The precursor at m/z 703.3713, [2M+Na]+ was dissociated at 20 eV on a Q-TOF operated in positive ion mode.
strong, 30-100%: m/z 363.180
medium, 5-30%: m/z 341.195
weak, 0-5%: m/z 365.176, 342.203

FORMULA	C19H24N4O2
